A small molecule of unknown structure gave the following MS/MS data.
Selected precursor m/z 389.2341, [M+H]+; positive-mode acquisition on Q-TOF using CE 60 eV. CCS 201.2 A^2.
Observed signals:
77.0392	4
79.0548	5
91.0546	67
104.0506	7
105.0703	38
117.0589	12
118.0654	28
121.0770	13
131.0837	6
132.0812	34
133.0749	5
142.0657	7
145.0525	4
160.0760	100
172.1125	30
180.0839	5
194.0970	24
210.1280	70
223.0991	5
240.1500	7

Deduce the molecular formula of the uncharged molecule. C24H28N4O. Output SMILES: Cc1cc(C)cc(NC(=O)C(c2ccccc2)N2CCC(n3cccn3)CC2)c1.
